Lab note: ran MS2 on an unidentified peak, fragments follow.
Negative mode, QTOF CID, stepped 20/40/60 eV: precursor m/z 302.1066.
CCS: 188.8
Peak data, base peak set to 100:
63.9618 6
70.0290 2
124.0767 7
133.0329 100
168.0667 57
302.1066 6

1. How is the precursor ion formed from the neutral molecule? [M-H]-
2. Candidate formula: C13H21NO5S
3. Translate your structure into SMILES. O=C(O)C1CCN(C(=O)CCS(=O)(=O)C2CCCC2)C1
